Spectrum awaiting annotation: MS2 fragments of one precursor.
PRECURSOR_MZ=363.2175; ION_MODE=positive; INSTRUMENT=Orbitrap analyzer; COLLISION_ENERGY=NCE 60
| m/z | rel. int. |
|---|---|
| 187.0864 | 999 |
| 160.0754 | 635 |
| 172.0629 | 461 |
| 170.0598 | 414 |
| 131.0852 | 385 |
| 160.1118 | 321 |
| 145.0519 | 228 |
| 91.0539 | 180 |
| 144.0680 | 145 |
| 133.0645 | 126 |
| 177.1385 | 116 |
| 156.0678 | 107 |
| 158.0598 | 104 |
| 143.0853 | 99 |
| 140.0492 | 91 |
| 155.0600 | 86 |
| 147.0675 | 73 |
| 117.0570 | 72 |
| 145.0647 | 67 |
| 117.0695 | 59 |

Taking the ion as [M+H]+, the neutral mass is 363.2175 - 1.0073 = 362.2102 Da.
For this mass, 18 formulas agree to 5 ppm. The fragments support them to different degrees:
C12H24F2N10O -0.1 ppm, 48%
C22H26N4O -1.2 ppm, 100%
C14H28ClFN8 -2.0 ppm, 56%
C19H27FN4O2 -4.4 ppm, 100%
C10H29F2N8O2P -4.7 ppm, 42%
Coverage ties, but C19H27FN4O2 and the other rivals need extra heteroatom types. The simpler C22H26N4O is right (-1.2 ppm; RDBE 12).
Annotated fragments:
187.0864 C11H11N2O+, loss of C11H16N2
177.1385 C11H17N2+, loss of C11H10N2O
172.0629 C10H8N2O+, loss of C12H19N2
170.0598 C11H8NO+, loss of C11H19N3
160.1118 C11H14N+, loss of C11H13N3O
156.0678 C10H8N2+, loss of C12H19N2O
144.0680 C9H8N2+, loss of C13H19N2O
131.0852 C10H11+, loss of C12H16N4O
91.0539 C7H7+, loss of C15H20N4O; benzyl/tropylium
Pieces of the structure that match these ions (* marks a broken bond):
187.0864 *Cc1cn[nH]c1-c1ccc(OC)cc1
177.1385 *N1CC(CN)C(c2ccccc2)C1
172.0629 *c1cn[nH]c1-c1ccc(OC)cc1
156.0678 *Cc1cn[nH]c1-c1ccc(*)cc1
With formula C22H26N4O, the structure that explains the spectrum is COc1ccc(-c2[nH]ncc2CN2CC(CN)C(c3ccccc3)C2)cc1.
Some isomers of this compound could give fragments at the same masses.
